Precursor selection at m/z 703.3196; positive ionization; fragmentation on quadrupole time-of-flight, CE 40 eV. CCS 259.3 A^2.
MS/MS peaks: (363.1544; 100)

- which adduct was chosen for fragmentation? [2M+Na]+
- What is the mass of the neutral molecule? 340.1648
- Chemical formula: C17H20N6O2
- What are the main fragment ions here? 363.1544 C17H20N6NaO2+
